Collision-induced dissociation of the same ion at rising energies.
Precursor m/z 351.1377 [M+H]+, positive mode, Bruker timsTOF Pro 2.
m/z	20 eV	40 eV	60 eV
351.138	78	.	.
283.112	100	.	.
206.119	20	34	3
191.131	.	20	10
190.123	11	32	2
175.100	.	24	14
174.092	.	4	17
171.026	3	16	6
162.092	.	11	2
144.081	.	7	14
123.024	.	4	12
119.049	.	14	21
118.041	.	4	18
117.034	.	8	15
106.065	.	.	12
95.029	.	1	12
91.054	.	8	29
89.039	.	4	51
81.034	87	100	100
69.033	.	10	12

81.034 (C5H5O+) becomes the base peak at high energy, while 283.112 (C13H19N2O3S+) holds that role at low energy.
List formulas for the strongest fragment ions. 283.112 C13H19N2O3S+, 191.131 C12H17NO+, 190.123 C12H16NO+, 175.100 C11H13NO+, 174.092 C11H12NO+, 162.092 C10H12NO+, 144.081 C10H10N+, 119.049 C8H7O+. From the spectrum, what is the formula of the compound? C17H22N2O4S. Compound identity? N,N-diethyl-5-{[(furan-2-yl)methyl]sulfamoyl}-2-methylbenzamide. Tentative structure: CCN(CC)C(=O)c1cc(S(=O)(=O)NCc2ccco2)ccc1C.
